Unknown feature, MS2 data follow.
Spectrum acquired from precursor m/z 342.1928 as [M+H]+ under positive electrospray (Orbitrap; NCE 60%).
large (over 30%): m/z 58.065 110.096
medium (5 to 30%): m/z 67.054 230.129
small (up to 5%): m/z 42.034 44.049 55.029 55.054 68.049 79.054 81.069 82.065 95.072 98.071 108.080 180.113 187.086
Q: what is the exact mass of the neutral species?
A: 341.1852
Q: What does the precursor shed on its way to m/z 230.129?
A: C5H8N2O
Q: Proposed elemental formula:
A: C18H23N5O2
Q: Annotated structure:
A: CC(C)c1noc(CN2CCCC(COc3cc(C#N)ccn3)C2)n1
